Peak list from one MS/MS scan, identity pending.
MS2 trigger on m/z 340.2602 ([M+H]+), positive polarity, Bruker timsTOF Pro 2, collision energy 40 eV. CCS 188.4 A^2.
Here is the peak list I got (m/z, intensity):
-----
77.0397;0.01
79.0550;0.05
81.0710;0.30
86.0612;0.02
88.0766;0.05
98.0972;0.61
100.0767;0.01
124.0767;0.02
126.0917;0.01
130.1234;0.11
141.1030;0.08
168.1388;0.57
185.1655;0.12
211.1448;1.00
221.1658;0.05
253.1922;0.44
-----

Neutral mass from [M+H]+: 340.2602 - 1.0073 = 339.2529 Da.
Tolerance 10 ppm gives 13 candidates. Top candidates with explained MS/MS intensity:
C11H33N9OS +0.1 ppm, 68%
C18H33N3O3 +2.2 ppm, 91%
C13H34ClN7O +4.7 ppm, 47%
Final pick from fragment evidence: C18H33N3O3, at +2.2 ppm, RDBE 4.
Product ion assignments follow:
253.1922 C14H25N2O2+, loss of morpholine (C4H9NO)
211.1448 C11H19N2O2+, loss of C7H15NO
168.1388 C10H18NO+, loss of C8H16N2O2
98.0972 C6H12N+, loss of C12H22N2O3
81.0710 C6H9+, loss of C12H25N3O3
Matched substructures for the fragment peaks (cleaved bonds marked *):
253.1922 *C1CCCCC1NC(=O)NC1CCC(OC)CC1
211.1448 *C(=O)NC1CCCCC1N1CCOCC1
168.1388 *C1CCCCC1N1CCOCC1
The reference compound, COC1CCC(NC(=O)NC2CCCCC2N2CCOCC2)CC1, has the formula C18H33N3O3.
